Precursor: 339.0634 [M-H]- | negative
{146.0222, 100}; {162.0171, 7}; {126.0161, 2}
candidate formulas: C12H15F3N2O4S (+0.6 ppm), C7H19ClF2N6OS2 (-3.4 ppm), C12H16ClF3N4S (-8.7 ppm); 114 CHNOPSFCl formulas within 10 ppm
formula: C12H15F3N2O4S
precursor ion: C12H14F3N2O4S-
fragments: 146.0222 C6H3F3N-
smiles: CCC(C)N(CC(=O)O)S(=O)(=O)c1cnccc1C(F)(F)F
instrument: Bruker timsTOF Pro 2
collision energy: 40 eV
ccs: 165.3
